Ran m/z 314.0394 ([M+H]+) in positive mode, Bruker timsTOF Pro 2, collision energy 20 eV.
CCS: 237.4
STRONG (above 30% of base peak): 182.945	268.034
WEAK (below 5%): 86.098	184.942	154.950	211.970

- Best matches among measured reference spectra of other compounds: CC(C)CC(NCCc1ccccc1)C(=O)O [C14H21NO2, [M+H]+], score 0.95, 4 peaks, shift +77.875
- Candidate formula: C13H16BrNO3
- Name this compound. (2R)-2-[(3-bromophenyl)formamido]-4-methylpentanoic acid
- Proposed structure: CC(C)CC(NC(=O)c1cccc(Br)c1)C(=O)O
